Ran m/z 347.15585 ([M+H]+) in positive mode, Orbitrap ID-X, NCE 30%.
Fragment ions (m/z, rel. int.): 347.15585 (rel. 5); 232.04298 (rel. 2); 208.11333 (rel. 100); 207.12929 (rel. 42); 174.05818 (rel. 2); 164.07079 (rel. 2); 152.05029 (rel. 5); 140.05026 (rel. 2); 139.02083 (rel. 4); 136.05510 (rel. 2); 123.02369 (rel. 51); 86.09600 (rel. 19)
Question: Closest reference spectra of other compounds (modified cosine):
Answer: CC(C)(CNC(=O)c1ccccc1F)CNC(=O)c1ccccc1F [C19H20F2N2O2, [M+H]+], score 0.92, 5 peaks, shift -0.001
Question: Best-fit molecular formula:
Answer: C19H20F2N2O2
Question: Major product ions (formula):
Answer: 208.11333 C12H15FNO+; 207.12929 C12H16FN2+; 152.05029 C8H7FNO+; 123.02369 C7H4FO+; 86.09600 C5H12N+
Question: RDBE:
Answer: 10
Question: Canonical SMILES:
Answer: CC(C)(CNC(=O)c1cccc(F)c1)CNC(=O)c1cccc(F)c1
